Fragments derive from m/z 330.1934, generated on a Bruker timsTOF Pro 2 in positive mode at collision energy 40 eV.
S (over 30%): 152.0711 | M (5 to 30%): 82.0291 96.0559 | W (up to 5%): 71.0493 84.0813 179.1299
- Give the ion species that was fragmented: [M+H]+
- Neutral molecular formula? C17H23N5O2
- What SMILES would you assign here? Cc1noc(C(C)C)c1C(=O)N1CCC(Nc2cccnn2)CC1
